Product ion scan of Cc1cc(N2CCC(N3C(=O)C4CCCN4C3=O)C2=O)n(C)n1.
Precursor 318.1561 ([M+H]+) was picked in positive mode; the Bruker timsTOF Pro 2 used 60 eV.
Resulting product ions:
80.049:131[C5H6N+] 83.061:151[C4H7N2+] 95.061:249[C5H7N2+] 96.068:203[C5H8N2+] 97.076:86[C5H9N2+] 124.087:999[C6H10N3+] 150.103:120[C8H12N3+] 221.103:128[C10H13N4O2+]
Ion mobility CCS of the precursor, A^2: 175.8
